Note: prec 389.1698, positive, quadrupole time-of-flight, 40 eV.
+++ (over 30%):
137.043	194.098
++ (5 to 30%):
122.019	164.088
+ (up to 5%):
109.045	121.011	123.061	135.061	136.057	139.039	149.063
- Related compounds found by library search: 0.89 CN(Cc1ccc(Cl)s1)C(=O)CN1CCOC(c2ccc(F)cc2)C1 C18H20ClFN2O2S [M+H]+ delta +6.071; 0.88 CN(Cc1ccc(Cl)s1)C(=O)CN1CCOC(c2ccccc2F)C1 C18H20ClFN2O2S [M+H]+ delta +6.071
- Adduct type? [M+H]+
- Identify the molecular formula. C21H25FN2O2S
- Annotate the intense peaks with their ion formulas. 194.098 C11H13FNO+; 164.088 C10H11FN+; 123.061 C8H8F+; 122.019 C7H6S+
- Can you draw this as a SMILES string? CSc1ccc(CN(C)C(=O)CN2CCOC(c3ccc(F)cc3)C2)cc1
